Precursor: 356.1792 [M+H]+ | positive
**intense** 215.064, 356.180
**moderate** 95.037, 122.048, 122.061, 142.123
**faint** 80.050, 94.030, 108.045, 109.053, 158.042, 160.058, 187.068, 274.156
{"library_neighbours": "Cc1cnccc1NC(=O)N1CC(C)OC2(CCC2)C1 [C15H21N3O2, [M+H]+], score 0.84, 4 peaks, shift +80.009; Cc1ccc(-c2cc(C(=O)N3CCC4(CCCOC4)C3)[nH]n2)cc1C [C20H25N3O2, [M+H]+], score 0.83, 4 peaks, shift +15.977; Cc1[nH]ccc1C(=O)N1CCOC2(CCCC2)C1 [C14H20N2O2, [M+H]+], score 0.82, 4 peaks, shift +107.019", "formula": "C17H23F2N3O3", "precursor_ion": "C17H24F2N3O3+", "smiles": "CC1(C2CC2)CN(C(=O)NCc2ccncc2OCC(F)F)CCO1", "instrument": "Bruker timsTOF Pro 2", "collision_energy": "stepped 20/40/60 eV", "ccs": "189.5"}
